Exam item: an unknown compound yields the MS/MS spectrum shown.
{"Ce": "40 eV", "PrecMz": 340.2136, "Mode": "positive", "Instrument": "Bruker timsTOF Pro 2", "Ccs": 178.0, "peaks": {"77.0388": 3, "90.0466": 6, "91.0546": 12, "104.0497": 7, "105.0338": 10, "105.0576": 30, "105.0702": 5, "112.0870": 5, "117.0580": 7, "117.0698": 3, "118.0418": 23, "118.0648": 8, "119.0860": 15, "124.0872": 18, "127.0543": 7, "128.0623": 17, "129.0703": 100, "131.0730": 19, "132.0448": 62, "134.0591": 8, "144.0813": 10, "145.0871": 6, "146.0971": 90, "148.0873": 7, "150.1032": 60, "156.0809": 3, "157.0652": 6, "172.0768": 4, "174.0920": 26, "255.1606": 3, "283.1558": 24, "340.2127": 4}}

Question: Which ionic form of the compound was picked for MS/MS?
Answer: [M+H]+
Question: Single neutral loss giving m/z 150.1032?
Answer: C11H14N2O
Question: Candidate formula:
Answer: C19H25N5O
Question: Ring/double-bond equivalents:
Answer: 10
Question: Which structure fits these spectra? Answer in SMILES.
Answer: CCc1nc2n(n1)CC(NCc1ccc(C(=O)NC3CC3)cc1)CC2
